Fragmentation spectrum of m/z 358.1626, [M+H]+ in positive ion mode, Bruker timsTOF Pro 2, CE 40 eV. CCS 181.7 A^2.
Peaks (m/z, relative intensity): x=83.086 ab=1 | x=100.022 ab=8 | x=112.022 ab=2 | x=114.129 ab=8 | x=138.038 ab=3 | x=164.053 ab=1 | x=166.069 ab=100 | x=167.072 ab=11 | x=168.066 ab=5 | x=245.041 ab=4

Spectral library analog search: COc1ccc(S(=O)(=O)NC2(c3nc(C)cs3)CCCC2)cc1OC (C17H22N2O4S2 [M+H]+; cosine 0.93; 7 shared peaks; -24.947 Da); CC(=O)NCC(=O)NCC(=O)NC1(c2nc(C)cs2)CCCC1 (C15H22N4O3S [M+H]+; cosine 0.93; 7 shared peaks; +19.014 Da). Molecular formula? C16H27N3O2S2. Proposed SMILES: Cc1csc(C2(NS(=O)(=O)N(C)C3CCCCC3)CCCC2)n1.
